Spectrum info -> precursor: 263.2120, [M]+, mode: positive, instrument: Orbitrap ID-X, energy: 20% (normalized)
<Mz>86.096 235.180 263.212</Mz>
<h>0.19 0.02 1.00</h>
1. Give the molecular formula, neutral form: C16H27N2O+
2. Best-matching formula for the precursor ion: C16H27N2O+
3. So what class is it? Organic acids and derivatives > Carboxylic acids and derivatives > Amino acids, peptides, and analogues
4. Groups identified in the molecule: amide, quaternary ammonium, benzene ring
5. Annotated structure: CC[N+](CC)(CC)CC(=O)Nc1c(C)cccc1C
